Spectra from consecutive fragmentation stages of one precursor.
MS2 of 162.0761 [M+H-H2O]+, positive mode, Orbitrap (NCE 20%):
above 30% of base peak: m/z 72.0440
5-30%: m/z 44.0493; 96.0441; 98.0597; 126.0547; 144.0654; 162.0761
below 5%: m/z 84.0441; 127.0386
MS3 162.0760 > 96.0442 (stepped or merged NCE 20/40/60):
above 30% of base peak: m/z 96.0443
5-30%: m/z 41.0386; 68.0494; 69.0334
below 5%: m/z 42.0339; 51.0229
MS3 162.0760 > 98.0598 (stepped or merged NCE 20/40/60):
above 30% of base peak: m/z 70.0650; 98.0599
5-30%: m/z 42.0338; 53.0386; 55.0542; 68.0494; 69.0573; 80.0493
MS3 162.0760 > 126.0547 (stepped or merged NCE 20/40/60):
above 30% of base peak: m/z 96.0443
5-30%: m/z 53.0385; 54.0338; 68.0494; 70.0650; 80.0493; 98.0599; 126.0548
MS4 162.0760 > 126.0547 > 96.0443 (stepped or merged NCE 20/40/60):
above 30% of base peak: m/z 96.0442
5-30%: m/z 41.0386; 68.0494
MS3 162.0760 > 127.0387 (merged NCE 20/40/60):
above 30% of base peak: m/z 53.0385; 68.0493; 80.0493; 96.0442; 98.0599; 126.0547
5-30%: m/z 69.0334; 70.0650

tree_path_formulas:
C6H12NO4+ -(CH6O3)-> C5H6NO+
C6H12NO4+ -(CH4O3)-> C5H8NO+
C6H12NO4+ -(H4O2)-> C6H8NO2+ -(CH2O)-> C5H6NO+
C6H12NO4+ -(H5NO)-> C6H7O3+
1. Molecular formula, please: C6H13NO5
2. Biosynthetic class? Carbohydrates; Aminosugars and aminoglycosides
3. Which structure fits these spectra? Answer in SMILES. NC1C(O)OC(CO)C(O)C1O
4. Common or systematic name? D-Galactosamine
